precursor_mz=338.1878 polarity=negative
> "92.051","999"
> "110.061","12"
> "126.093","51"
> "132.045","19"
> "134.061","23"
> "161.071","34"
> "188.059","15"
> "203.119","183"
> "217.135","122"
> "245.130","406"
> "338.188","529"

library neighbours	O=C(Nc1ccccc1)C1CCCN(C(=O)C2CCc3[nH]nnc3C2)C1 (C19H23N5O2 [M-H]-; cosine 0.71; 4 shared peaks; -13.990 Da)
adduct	[M-H]-
neutral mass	339.1947
formula	C20H25N3O2
rdbe	10
groups	amide; tertiary amine; benzene ring
smiles	CC(C)CN(CC(=O)Nc1ccccc1)CC(=O)Nc1ccccc1
instrument	Bruker timsTOF Pro 2
collision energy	stepped 20/40/60 eV
ccs	186.5
